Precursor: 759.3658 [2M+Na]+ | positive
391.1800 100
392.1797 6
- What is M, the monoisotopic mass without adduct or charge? 368.1900
- Elemental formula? C22H25FN2O2
- RDBE: 11
- Instrument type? Bruker timsTOF Pro 2
- CE: 60 eV
- CCS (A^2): 269.7
